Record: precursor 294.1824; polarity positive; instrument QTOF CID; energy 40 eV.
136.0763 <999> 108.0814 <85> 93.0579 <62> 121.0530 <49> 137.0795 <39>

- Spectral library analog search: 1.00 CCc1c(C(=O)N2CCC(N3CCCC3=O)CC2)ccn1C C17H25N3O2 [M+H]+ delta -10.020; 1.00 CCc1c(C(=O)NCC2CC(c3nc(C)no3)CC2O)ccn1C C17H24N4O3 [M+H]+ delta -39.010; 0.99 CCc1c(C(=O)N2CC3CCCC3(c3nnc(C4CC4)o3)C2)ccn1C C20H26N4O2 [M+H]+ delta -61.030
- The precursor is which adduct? [M+H]+
- Neutral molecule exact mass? 293.1739
- Possible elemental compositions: C8H23N9OS (+1.7 ppm), C15H23N3O3 (+4.0 ppm), C15H23F4N (-5.2 ppm), C9H24N7O2P (+7.6 ppm); 14 CHNOPSFCl formulas within 10 ppm
- Formula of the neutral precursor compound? C15H23N3O3
- Assigned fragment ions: 136.0763 C8H10NO+; 121.0530 C7H7NO+; 108.0814 C7H10N+; 93.0579 C6H7N+
- Translate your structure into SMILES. CCc1c(C(=O)N2CCCC(O)(CC(N)=O)C2)ccn1C
